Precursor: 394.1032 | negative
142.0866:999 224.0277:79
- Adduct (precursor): [M-H]-
- What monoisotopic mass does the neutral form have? 395.1115
- What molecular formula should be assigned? C18H19F2N3O3S
- Which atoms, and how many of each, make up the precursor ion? C18H18F2N3O3S-
- Best-matching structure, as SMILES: CC1CN(C(=O)Nc2ncc(Cc3ccc(F)c(F)c3)s2)CCC1C(=O)O
- Known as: 1-({5-[(3,4-difluorophenyl)methyl]-1,3-thiazol-2-yl}carbamoyl)-3-methylpiperidine-4-carboxylic acid
- Instrument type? Bruker timsTOF Pro 2
- Which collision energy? 60 eV
- CCS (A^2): 200.3
